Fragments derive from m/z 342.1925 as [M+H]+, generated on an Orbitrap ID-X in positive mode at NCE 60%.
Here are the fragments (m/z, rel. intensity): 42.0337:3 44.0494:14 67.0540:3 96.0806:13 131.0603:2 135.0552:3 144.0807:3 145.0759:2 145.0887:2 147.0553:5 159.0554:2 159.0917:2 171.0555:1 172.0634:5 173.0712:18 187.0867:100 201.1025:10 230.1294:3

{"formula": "C18H23N5O2", "smiles": "CC(C)c1noc(CN2CCC(n3c(=O)[nH]c4ccccc43)CC2)n1"}
